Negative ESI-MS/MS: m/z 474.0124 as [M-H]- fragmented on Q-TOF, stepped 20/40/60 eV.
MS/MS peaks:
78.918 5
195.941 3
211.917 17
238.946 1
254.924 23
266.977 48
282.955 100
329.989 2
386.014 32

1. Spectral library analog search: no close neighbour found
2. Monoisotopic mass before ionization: 475.0201
3. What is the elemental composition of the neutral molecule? C20H18BrN3O4S
4. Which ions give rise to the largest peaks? 282.955 C10H8BrN2OS-; 254.924 C8H4BrN2OS-; 78.918 Br-
5. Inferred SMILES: CCn1c(SC(C)C(=O)Nc2ccc3c(c2)OCO3)nc2ccc(Br)cc2c1=O
6. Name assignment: N-(1,3-dioxaindan-5-yl)-2-[(6-bromo-3-ethyl-4-oxo-3,4-dihydroquinazolin-2-yl)sulfanyl]propanamide
